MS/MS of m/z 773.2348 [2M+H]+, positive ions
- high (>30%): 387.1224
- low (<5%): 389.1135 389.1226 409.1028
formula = C19H19ClN4O3
instrument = Bruker timsTOF Pro 2
collision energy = 40 eV
ccs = 269.8
